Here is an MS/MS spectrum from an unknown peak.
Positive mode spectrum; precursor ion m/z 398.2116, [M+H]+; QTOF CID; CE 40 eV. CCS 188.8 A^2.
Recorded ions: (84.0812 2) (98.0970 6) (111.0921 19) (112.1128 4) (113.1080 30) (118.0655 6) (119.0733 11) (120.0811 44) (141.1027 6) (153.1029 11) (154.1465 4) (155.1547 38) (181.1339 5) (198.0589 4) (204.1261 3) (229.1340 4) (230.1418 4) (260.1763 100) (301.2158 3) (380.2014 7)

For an [M+H]+ ion, the uncharged species has mass 398.2116 - 1.0073 = 397.2043 Da.
Mass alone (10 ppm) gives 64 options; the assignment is C19H31N3O4S, error +2.0 ppm, RDBE 6.
Candidate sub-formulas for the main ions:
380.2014 C19H30N3O3S+, loss of water (H2O)
260.1763 C15H22N3O+, loss of C4H10O3S
155.1547 C9H19N2+, loss of C10H13NO4S
153.1029 C8H13N2O+, loss of C11H19NO3S
141.1027 C7H13N2O+, loss of C12H19NO3S
120.0811 C8H10N+, loss of C11H22N2O4S
119.0733 C8H9N+, loss of C11H23N2O4S
113.1080 C6H13N2+, loss of C13H19NO4S
111.0921 C6H11N2+, loss of C13H21NO4S
Substructure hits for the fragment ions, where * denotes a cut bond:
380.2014 *C(C)(C)CN1CCN(C(=O)CN(c2ccccc2C)S(C)(=O)=O)CC1C
260.1763 *CN1CCN(C(=O)CN(*)c2ccccc2C)CC1C
155.1547 *N1CCN(CC(*)(C)C)C(C)C1
153.1029 *CC(=O)N1CCN(C*)C(C)C1
These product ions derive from Cc1ccccc1N(CC(=O)N1CCN(CC(C)(C)O)C(C)C1)S(C)(=O)=O, molecular formula C19H31N3O4S.
Configuration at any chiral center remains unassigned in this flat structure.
